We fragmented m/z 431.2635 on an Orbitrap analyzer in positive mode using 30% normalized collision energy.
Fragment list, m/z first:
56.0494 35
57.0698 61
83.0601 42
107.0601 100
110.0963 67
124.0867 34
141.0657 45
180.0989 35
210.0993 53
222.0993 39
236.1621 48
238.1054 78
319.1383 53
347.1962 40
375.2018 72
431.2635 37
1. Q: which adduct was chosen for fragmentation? [M+H]+
2. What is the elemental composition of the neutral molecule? C19H30N10O2
3. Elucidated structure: CC(C)(C)n1cc(CN(Cc2cn(CC(=O)O)nn2)Cc2cn(C(C)(C)C)nn2)nn1
4. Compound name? BTTAA
